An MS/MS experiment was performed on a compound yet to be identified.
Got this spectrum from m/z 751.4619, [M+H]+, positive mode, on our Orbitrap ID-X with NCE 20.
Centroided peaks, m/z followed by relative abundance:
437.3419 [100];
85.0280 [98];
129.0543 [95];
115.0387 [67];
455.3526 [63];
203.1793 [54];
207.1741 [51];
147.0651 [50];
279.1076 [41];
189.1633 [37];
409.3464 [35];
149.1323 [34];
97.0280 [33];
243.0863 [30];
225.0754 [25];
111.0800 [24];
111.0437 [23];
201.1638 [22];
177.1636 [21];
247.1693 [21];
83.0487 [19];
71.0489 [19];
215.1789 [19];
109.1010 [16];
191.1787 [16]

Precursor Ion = C41H67O12+
Formula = C41H66O12
Smiles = CC1(CO)C(OC2OCC(O)C(O)C2OC2OC(C)C(O)C(O)C2O)CCC2(C)C1CCC1(C)C2CC=C2C3CC(C)(C)CCC3(C(=O)O)CCC21C
Name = alpha-Hederin
Reported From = Hedera helix, Kalopanax septemlobus, Hedera taurica, Acer pictum and 23 more
